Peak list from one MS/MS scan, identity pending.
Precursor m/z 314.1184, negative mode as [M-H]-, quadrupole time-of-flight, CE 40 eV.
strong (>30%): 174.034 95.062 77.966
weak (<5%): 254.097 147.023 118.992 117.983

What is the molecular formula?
C13H21N3O4S
In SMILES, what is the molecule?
CCn1cc(S(=O)(=O)NC2(CC(=O)O)CCCCC2)cn1
Name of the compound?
2-[1-(1-ethyl-1H-pyrazole-4-sulfonamido)cyclohexyl]acetic acid
